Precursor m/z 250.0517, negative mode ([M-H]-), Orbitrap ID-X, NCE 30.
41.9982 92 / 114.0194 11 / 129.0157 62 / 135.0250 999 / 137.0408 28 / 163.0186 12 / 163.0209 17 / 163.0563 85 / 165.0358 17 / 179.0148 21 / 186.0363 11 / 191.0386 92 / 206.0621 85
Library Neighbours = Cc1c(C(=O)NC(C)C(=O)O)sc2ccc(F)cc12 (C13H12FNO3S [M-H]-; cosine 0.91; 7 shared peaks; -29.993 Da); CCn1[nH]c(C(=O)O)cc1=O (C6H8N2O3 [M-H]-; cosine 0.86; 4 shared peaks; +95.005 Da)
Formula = C12H10FNO4
Smiles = CC(NC(=O)c1cc2cc(F)ccc2o1)C(=O)O
